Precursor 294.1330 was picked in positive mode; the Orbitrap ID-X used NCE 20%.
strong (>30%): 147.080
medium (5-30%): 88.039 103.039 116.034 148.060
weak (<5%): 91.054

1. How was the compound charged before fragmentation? [M+H]+
2. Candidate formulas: C15H19NO5 (-2.0 ppm), C11H15F4N5 (-2.2 ppm), C10H19F4NO4 (+2.4 ppm), C6H18F3N7OS (+4.0 ppm); 10 CHNOPSFCl formulas within 5 ppm
3. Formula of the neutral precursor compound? C15H19NO5
4. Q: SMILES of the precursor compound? COC(=O)COCC(=O)NC1CC(C)Oc2ccccc21
